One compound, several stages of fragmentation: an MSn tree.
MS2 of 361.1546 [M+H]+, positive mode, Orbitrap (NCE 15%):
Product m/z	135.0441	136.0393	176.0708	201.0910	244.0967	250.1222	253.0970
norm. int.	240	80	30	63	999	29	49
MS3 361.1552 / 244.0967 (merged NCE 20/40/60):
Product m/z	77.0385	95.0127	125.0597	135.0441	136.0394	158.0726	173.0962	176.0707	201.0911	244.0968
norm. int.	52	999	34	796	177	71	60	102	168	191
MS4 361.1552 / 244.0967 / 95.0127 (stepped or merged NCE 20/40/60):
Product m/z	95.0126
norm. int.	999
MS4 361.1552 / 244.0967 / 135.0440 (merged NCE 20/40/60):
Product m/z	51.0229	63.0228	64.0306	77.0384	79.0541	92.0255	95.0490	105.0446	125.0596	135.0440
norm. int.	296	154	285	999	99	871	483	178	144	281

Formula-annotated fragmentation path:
C22H21N2O3+, minus C8H7N gives C14H14NO3+, minus C9H11NO gives C5H3O2+
{"formula": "C22H20N2O3", "smiles": "COc1ccc(C(CNC(=O)c2ccco2)c2c[nH]c3ccccc23)cc1"}
